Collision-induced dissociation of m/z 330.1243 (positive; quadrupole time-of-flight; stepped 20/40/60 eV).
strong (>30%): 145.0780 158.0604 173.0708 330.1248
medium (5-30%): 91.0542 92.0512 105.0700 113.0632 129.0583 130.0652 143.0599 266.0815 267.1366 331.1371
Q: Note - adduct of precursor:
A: [M+H-CH3OH]+
Q: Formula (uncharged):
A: C21H19N3O3
Q: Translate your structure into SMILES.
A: COCCN(C(=O)c1cc(-c2ccc(C)cc2)no1)c1ccc(C#N)cc1
